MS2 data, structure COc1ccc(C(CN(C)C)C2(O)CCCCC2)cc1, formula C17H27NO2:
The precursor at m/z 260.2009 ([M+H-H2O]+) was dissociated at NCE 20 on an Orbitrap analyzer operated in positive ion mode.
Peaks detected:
tall, 30-100%:
58.065 [C3H8N+]
medium, 5-30%:
121.064 [C8H9O+], 147.080 [C10H11O+], 215.143 [C15H19O+], 260.200 [C17H26NO+]
